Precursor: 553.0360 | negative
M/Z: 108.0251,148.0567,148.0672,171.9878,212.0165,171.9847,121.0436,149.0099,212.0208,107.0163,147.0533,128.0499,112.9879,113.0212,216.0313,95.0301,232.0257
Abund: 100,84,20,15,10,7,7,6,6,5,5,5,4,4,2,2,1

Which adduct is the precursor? [2M-H]-
What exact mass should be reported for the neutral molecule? 277.0220
Which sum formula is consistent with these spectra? C10H9F2NO4S
What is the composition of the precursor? C20H17F4N2O8S2-
What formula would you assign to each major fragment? 171.9878 C6H3FNO2S-
Detected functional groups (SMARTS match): carboxylic acid, sulfonamide, benzene ring, aryl fluoride
Structural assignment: c1(F)c(S(=O)(=O)NC2CC2)ccc(F)c1C(=O)O
Instrument: Bruker timsTOF Pro 2
Collision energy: 60 eV
CCS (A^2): 203.3
